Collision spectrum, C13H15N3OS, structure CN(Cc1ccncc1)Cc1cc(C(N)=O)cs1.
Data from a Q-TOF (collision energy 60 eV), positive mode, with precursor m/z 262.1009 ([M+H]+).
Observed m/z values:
- 68.051: 0.03
- 68.980: 0.10
- 78.034: 0.06 C5H4N+
- 79.042: 0.07 C5H5N+
- 80.050: 1.00 C5H6N+
- 82.996: 0.02 C4H3S+
- 85.011: 0.43 C4H5S+
- 92.050: 0.40 C6H6N+
- 93.058: 0.11 C6H7N+
- 94.065: 0.04 C6H8N+
- 94.996: 0.19 C5H3S+
- 97.011: 0.21 C5H5S+
- 107.060: 0.10 C6H7N2+
- 110.990: 0.13 C5H3OS+
- 113.006: 0.84 C5H5OS+
- 122.991: 0.04 C6H3OS+
- 135.092: 0.05 C8H11N2+
- 140.016: 0.14 C6H6NOS+
Ion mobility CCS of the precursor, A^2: 151.1
